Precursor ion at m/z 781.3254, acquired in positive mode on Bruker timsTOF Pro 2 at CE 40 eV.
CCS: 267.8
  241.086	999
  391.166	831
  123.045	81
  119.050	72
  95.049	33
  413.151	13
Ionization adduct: [2M+H]+. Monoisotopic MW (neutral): 390.1580. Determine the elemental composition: C23H22N2O4. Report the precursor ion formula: C46H45N4O8+. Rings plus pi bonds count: 14. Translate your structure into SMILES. CC(=O)Nc1ccc(NC(=O)c2ccccc2OCCOc2ccccc2)cc1.
